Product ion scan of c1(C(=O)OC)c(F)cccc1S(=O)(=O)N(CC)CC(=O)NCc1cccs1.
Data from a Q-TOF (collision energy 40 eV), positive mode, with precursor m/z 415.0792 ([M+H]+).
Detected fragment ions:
97.0113 100
99.0070 4
153.0352 10
216.9970 26
